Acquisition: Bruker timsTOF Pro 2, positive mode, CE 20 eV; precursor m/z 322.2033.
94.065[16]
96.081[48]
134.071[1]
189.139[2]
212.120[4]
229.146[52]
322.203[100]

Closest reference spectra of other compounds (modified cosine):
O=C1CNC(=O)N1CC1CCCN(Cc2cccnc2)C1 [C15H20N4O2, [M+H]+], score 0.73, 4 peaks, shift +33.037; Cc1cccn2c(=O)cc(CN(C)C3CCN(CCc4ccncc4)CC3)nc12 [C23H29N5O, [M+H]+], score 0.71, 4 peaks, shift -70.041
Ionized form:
[M+H]+
From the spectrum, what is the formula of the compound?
C19H23N5
Label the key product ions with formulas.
229.146 C13H17N4+; 96.081 C6H10N+; 94.065 C6H8N+
SMILES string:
Cc1ccnc(NCC2CCCN(Cc3cccnc3)C2)c1C#N
Proper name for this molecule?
4-methyl-2-[({1-[(pyridin-3-yl)methyl]piperidin-3-yl}methyl)amino]pyridine-3-carbonitrile
